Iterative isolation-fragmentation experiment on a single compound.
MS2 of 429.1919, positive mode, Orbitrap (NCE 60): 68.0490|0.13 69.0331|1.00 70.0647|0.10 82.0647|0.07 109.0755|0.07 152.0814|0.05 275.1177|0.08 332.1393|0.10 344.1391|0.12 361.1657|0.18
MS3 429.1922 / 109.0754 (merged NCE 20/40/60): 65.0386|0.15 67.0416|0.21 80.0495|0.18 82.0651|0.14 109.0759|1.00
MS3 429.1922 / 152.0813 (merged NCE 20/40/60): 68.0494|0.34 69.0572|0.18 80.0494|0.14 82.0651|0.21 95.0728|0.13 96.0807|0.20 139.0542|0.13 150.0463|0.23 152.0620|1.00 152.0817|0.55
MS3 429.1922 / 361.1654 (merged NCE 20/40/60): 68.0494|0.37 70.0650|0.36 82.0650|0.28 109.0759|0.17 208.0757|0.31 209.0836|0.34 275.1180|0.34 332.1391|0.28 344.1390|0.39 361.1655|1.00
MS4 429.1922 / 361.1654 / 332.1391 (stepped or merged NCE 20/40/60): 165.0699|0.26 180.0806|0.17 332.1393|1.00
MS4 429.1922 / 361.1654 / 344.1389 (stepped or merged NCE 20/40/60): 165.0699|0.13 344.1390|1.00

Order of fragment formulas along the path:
C25H25N4O3+, minus C18H15NO2 gives C7H10N3O+
C25H25N4O3+, minus C4H4O gives C21H21N4O2+, minus CH3N gives C20H18N3O2+
C25H25N4O3+, minus C4H4O gives C21H21N4O2+, minus H3N gives C21H18N3O2+
- Ion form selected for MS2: [M+H]+
- So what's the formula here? C25H24N4O3
- To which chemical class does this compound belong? Organoheterocyclic compounds > Benzofurans > Phenylbenzofurans
- Which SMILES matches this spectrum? O=C(C1CC1)N1CCC(Cc2n[nH]c(=O)n2-c2ccc(-c3ccc4occc4c3)cc2)C1
